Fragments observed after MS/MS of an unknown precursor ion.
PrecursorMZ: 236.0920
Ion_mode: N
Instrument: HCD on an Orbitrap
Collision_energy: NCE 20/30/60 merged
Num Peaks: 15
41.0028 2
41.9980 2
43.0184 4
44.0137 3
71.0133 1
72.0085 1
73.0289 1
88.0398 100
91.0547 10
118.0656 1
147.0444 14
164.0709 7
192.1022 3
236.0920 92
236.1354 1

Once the [M-H]- adduct is accounted for, M = 236.0920 + 1.0073 = 237.0993 Da.
Of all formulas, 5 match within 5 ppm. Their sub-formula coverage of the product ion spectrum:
C7H16ClN5O2 +0.1 ppm, 77%
C6H16N5O3P +0.8 ppm, 91%
C12H15NO4 -3.5 ppm, 100%
The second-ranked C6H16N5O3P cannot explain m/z 91.0547, whereas C12H15NO4 assigns it as C7H7-.
Scoring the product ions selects C12H15NO4 (mass error -3.5 ppm, RDBE 6).
Diagnostic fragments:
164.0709 C9H10NO2-, loss of C3H4O2
147.0444 C9H7O2-, loss of C3H7NO2
91.0547 C7H7-, loss of C5H7NO4
88.0398 C3H6NO2-, loss of C9H8O2
43.0184 C2H3O-, loss of C10H11NO3
Suggested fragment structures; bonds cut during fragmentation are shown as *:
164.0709 *NC(Cc1ccccc1)C(=O)O
147.0444 *C(Cc1ccccc1)C(=O)O
91.0547 *Cc1ccccc1
88.0398 *NC(=O)C(C)O
The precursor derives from N-lactoyl-phenylalanine (C12H15NO4), SMILES OC(C)C(=O)NC(Cc1ccccc1)C(=O)O.
Which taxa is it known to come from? Mus musculus, Homo sapiens, Equus ferus, among others
